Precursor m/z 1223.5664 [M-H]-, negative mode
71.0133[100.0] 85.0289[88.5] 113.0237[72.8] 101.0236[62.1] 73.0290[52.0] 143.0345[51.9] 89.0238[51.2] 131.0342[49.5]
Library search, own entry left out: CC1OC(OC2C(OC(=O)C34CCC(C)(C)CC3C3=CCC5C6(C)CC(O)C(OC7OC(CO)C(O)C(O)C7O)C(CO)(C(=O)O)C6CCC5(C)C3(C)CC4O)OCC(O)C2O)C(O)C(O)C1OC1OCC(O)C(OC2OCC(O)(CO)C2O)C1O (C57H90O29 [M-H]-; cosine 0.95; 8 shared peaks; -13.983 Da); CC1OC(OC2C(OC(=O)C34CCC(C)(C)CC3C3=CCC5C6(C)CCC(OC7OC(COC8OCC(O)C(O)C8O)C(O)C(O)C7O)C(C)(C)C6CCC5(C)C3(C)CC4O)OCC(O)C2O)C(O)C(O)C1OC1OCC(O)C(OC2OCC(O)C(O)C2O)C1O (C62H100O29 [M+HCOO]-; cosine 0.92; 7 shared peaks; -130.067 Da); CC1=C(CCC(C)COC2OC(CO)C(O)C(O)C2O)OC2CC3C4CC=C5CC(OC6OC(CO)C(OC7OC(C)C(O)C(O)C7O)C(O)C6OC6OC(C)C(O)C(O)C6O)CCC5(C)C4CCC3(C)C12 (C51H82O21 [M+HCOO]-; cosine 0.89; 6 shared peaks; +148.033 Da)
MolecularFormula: C57H92O28
What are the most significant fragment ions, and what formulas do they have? 143.0345 C6H7O4-, 131.0342 C5H7O4-, 113.0237 C5H5O3-, 101.0236 C4H5O3-, 89.0238 C3H5O3-, 85.0289 C4H5O2-, 73.0290 C3H5O2-, 71.0133 C3H3O2-
Which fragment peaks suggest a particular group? 113.0237 = hexuronic-acid or hexose ring fragment
What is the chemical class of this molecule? Lipids and lipid-like molecules > Prenol lipids > Terpene glycosides
npclassifier: Terpenoids > Triterpenoids
Suggested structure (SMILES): CC1OC(OC2C(OC(=O)C34CCC(C)(C)CC3C3=CCC5C6(C)CC(O)C(OC7OC(CO)C(O)C(O)C7O)C(CO)(CO)C6CCC5(C)C3(C)CC4O)OCC(O)C2O)C(O)C(O)C1OC1OCC(O)C(OC2OCC(O)(CO)C2O)C1O
Which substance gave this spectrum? Platycodin D
Usual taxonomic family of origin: Campanulaceae
Instrument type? Orbitrap ID-X
CE: NCE 60
